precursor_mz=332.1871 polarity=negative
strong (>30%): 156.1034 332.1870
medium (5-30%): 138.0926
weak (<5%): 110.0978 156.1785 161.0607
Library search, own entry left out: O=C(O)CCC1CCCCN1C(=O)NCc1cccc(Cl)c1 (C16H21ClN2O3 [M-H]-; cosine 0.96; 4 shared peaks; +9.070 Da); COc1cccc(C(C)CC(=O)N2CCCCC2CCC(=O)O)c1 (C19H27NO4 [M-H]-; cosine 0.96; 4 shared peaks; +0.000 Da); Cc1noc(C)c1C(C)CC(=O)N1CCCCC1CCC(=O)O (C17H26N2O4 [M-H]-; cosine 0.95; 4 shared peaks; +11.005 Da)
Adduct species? [M-H]-
Identify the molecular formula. C19H27NO4
Main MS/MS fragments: 156.1034 C8H14NO2-; 138.0926 C8H12NO-; 110.0978 C7H12N-
Rings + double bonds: 7
Can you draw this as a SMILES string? COc1ccccc1C(C)CC(=O)N1CCCCC1CCC(=O)O
MS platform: Bruker timsTOF Pro 2
Energy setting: 20/40/60 eV combined
Collision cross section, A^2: 182.0
